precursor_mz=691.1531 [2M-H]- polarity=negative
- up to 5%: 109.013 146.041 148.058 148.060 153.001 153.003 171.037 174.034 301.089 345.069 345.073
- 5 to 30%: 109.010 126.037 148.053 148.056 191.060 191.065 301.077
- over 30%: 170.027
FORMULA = C17H15FN2O3S
SMILES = O=C(O)CC(NC(=O)Cc1c[nH]c2cc(F)ccc12)c1cccs1
NAME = 3-[2-(6-fluoro-1H-indol-3-yl)acetamido]-3-(thiophen-2-yl)propanoic acid
INSTRUMENT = Bruker timsTOF Pro 2
COLLISION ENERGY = 60 eV
CCS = 246.2
